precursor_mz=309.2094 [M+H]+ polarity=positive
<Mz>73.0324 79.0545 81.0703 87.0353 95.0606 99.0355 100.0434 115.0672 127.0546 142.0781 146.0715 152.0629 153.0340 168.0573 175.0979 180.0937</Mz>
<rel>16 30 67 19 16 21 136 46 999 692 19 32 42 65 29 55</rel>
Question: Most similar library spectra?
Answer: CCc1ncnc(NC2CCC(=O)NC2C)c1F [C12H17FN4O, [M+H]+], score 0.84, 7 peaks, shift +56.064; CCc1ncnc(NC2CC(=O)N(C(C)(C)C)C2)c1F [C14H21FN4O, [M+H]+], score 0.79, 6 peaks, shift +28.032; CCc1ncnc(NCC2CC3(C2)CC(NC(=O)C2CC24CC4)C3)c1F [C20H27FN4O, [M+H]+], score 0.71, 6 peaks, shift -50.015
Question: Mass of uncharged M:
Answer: 308.2012
Question: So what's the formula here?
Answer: C16H25FN4O
Question: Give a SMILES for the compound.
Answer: CCc1ncnc(NC2CCCC(C(=O)NC(C)C)C2)c1F
Question: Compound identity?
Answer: 3-[(6-ethyl-5-fluoropyrimidin-4-yl)amino]-N-(propan-2-yl)cyclohexane-1-carboxamide
Question: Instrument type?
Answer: Bruker timsTOF Pro 2
Question: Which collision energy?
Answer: 60 eV
Question: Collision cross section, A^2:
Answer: 178.6
